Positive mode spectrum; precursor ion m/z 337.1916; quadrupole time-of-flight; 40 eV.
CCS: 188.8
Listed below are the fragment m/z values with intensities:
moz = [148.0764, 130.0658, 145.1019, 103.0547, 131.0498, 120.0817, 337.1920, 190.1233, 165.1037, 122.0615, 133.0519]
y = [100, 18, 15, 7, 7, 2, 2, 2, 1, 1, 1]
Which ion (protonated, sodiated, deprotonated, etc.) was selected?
[M+H]+
Give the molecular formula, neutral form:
C21H24N2O2
Tentative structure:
O=C(Cc1ccc2c(c1)CCCC2)NC1CCCc2[nH]c(=O)ccc21
